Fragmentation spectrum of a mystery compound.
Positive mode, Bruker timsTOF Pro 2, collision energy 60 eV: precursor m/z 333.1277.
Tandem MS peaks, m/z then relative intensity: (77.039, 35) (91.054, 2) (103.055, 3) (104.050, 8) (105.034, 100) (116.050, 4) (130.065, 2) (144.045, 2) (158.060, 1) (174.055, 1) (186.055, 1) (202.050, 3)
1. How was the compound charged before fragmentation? [M+H]+
2. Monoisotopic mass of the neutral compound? 332.1195
3. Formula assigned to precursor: C17H21N2O3S+
4. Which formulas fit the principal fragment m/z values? 116.050 C8H6N+, 77.039 C6H5+
5. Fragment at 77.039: C6H5+
6. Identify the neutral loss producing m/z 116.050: C9H15NO3S
7. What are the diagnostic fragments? 77.039 = phenyl
8. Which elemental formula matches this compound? C17H20N2O3S
9. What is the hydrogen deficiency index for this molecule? 9
10. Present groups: ester; tertiary amine; thioether; benzene ring
11. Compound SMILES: CCOC(=O)c1nc(-c2ccccc2)oc1CN1CCSCC1
